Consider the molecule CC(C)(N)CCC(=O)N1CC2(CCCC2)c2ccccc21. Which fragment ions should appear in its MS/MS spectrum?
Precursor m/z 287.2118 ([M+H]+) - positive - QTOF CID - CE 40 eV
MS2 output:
strong (>30%): 106.065 158.060 174.128 270.185
medium (5-30%): 67.055 69.070 81.070 130.065 132.045 134.060 146.060 156.081 172.112 182.097 200.107
weak (<5%): 94.065 97.065 114.091 132.081 190.124
Collision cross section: 175.9
